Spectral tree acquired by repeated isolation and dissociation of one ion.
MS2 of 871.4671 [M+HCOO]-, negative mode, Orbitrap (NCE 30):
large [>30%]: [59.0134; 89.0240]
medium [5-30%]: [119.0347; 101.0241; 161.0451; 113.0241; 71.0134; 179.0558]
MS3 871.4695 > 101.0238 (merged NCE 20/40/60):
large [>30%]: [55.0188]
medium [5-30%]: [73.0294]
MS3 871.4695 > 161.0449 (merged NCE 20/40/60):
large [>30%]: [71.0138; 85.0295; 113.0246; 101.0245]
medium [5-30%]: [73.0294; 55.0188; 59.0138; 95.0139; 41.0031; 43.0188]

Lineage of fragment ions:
C44H71O17- -(C40H66O14)-> C4H5O3-
C44H71O17- -(C38H62O12)-> C6H9O5-
Formula	C43H70O15
Class	Steroids and steroid derivatives / Steroidal glycosides
Smiles	CC12CCC34CC35CCC(OC3OCC(O)C(O)C3OC(C)=O)C(C)(C)C5C(OC3OC(CO)C(O)C(O)C3O)CC4C1(C)CC(O)C2C1(C)CCC(C(C)(C)O)O1
Name	Astragaloside II
